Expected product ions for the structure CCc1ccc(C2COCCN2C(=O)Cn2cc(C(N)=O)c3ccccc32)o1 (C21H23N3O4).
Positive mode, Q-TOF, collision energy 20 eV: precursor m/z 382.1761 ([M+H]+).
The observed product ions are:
121.0654 480
130.0657 170
173.0717 261
201.1031 532
227.0822 779
229.0981 155
243.1136 981
244.1096 775
269.0922 140
286.1194 999
365.1500 225
382.1766 159
CCS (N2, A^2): 194.3
